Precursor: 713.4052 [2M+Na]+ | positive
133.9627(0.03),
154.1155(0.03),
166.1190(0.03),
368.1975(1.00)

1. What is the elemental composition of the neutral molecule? C16H31N3O3S
2. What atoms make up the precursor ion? C32H62N6NaO6S2+
3. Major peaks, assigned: 368.1975 C16H31N3NaO3S+
4. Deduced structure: CC(C)=CCN1CCC(NC(=O)N(C)C(C)CS(C)(=O)=O)CC1
5. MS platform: Bruker timsTOF Pro 2
6. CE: 40 eV
7. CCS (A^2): 271.4
